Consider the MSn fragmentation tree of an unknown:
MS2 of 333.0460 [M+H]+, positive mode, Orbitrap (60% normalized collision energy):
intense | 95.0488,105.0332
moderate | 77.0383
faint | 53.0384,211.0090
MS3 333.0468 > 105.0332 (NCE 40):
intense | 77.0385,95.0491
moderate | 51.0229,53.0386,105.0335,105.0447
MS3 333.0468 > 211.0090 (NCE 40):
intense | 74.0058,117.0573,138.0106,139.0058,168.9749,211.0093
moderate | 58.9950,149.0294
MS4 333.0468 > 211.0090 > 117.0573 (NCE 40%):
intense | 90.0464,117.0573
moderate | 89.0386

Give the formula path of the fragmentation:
C16H14ClN2O2S+ -(C9H9ClN2OS)-> C7H5O+
C16H14ClN2O2S+ -(C7H6O2)-> C9H8ClN2S+ -(CHClNS)-> C8H7N+
Empirical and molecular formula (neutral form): C16H13ClN2O2S
Tentative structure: O=C(c1ccccc1)N1CC(O)N(c2ccc(Cl)cc2)C1=S
